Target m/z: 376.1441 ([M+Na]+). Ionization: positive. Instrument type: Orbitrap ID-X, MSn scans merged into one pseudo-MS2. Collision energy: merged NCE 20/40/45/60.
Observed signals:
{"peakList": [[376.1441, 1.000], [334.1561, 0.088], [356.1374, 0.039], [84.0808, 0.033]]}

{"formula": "C17H21F2N3O3", "smiles": "O=C(NC1CC1)C1CCCN(C(=O)c2cccc(OCC(F)F)n2)C1"}
